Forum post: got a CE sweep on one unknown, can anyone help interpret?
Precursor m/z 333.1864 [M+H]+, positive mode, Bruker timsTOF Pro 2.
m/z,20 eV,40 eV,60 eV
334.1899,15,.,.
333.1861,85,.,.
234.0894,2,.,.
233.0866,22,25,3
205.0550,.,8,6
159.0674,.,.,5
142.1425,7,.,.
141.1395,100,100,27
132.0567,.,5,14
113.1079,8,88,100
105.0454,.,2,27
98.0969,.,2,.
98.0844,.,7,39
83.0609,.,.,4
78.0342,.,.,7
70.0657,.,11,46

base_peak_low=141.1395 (C8H17N2+); base_peak_high=113.1079 (C6H13N2+)
1. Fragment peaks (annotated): 233.0866 C11H13N4S+, 141.1395 C8H17N2+, 113.1079 C6H13N2+, 98.0844 C5H10N2+, 70.0657 C4H8N+
2. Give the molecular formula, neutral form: C16H24N6S
3. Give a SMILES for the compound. c1cccnc1-c1nnc(SCCCN2CCN(C)CC2)n1C
